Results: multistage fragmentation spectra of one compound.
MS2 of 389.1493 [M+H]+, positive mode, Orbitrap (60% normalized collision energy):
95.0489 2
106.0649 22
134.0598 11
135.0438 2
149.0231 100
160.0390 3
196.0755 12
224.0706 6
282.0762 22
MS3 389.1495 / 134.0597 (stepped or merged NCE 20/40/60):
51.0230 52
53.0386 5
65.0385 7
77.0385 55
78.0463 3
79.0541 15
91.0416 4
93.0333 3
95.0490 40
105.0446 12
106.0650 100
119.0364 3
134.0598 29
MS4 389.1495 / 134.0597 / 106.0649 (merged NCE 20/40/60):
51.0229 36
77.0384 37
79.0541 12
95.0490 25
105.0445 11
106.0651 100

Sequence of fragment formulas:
C23H21N2O4+, minus C15H13NO3 gives C8H8NO+, minus CO gives C7H8N+
FORMULA: C23H20N2O4
SMILES: Cc1ccc(C(=O)N(C)c2ccccc2)cc1NC(=O)c1ccc2c(c1)OCO2
